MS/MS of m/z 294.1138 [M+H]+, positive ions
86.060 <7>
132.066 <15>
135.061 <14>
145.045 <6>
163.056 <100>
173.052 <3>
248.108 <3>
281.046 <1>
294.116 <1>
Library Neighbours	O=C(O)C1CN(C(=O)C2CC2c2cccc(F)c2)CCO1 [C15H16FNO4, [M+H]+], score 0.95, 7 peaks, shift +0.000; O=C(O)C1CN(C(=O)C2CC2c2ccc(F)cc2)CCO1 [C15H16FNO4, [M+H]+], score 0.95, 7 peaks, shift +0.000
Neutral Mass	293.1063
Formula	C15H16FNO4
Fragments	163.056 C10H8FO+, 145.045 C10H6F+, 135.061 C9H8F+, 132.066 C5H10NO3+, 86.060 C4H8NO+
Groups	carboxylic acid, amide, benzene ring, morpholine, aryl fluoride
Smiles	O=C(O)C1COCCN1C(=O)C1CC1c1ccc(F)cc1
Instrument	Bruker timsTOF Pro 2
Collision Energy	20 eV
Ccs	165.8
